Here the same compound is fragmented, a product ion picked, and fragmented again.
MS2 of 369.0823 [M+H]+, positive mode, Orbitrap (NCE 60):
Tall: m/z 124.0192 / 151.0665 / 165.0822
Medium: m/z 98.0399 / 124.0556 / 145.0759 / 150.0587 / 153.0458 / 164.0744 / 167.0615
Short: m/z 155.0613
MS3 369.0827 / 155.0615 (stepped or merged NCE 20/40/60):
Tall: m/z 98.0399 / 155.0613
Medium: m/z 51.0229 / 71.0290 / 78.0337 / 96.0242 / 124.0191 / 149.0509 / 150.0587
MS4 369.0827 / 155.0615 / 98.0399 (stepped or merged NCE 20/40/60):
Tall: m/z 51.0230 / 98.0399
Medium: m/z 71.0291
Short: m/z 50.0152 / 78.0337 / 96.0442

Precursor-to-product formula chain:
C15H15F2N4O3S+, minus C8H7FN2O2S gives C7H8FN2O+, minus C2H3NO gives C5H5FN+
formula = C15H14F2N4O3S
smiles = CN1c2ccc(F)cc2N(CCNC(=O)c2ccncc2F)S1(=O)=O
